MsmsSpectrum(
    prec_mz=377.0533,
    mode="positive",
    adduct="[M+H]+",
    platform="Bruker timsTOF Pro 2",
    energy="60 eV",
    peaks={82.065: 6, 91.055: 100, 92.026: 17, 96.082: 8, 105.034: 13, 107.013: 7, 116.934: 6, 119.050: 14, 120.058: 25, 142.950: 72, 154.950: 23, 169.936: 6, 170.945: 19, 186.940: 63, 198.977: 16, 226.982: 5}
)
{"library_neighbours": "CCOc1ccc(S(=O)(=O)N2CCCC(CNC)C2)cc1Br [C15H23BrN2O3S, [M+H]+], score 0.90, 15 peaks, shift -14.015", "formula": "C14H21BrN2O3S", "precursor_ion": "C14H22BrN2O3S+", "fragments": "198.977 C8H8BrO+, 170.945 C6H4BrO+, 154.950 C6H4Br+, 142.950 C5H4Br+, 120.058 C8H8O+, 119.050 C8H7O+, 96.082 C6H10N+, 91.055 C7H7+", "smiles": "c1(S(=O)(=O)N2CCC(N)CC2C)ccc(OCC)c(Br)c1"}
